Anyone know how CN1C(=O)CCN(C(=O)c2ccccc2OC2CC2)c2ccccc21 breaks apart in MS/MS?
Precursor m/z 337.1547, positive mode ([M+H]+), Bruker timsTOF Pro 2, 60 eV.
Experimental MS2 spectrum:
m/z (Th)	norm. int.	Ion
77.0391	0.45	C6H5+
79.0547	0.13	C6H7+
89.0391	0.03	C7H5+
91.0548	0.52	C7H7+
103.0546	0.13	C8H7+
105.0340	0.20	C7H5O+
105.0703	0.31	C8H9+
115.0545	1.00	C9H7+
117.0701	0.03	C9H9+
119.0605	0.06	C7H7N2+
121.0289	0.05	C7H5O2+
131.0492	0.02	C9H7O+
133.0288	0.22	C8H5O2+
133.0651	0.04	C9H9O+
133.0766	0.06	C8H9N2+
143.0497	0.03	C10H7O+
147.0920	0.06	C9H11N2+
159.0920	0.02	C10H11N2+
